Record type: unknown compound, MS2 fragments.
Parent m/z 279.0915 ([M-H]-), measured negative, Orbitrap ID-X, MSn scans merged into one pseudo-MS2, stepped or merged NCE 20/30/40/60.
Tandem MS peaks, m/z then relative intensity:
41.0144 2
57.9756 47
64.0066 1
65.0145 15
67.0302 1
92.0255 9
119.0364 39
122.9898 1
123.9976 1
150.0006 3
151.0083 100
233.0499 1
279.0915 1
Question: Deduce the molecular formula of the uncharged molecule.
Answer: C12H16N4O2S
Question: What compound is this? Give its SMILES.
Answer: CCOC(=O)CCC(C)Sc1nc2ncncc2[nH]1
